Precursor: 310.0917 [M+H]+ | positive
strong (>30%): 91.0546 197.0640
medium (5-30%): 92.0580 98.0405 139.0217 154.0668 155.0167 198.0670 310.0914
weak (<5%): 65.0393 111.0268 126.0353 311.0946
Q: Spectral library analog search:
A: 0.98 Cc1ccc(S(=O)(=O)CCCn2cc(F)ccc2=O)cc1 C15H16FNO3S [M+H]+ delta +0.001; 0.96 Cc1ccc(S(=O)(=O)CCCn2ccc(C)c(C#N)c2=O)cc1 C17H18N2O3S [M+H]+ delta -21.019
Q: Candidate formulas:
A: C15H16FNO3S (+3.0 ppm), C12H15ClF3N3O (-3.7 ppm), C13H16ClN5S (+9.5 ppm); 49 CHNOPSFCl formulas within 10 ppm
Q: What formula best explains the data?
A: C15H16FNO3S
Q: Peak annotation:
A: 155.0167 C7H7O2S+; 154.0668 C8H9FNO+; 139.0217 C7H7OS+; 98.0405 C5H5FN+; 91.0546 C7H7+
Q: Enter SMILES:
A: Cc1cccc(S(=O)(=O)CCCn2cc(F)ccc2=O)c1
Q: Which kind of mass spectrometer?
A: Bruker timsTOF Pro 2
Q: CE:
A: 20/40/60 eV combined
Q: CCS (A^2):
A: 166.6
